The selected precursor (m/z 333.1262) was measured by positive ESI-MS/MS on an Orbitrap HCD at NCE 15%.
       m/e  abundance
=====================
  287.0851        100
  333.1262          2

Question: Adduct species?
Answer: [M+H]+
Question: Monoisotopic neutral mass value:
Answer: 332.1195
Question: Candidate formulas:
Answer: C11H21N6O2PS (+1.5 ppm), C17H20N2O3S (-1.6 ppm), C11H19F3N2O6 (-1.8 ppm), C11H23Cl2FN4O2 (+2.1 ppm), C17H23ClF2S (+3.7 ppm); 38 CHNOPSFCl formulas within 5 ppm
Question: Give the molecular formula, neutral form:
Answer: C17H20N2O3S
Question: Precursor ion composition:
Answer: C17H21N2O3S+
Question: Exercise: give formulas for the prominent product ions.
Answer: 287.0851 C15H15N2O2S+
Question: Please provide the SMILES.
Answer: CCOC(=O)c1c(-c2ccc(OC)cc2)csc1N=CN(C)C
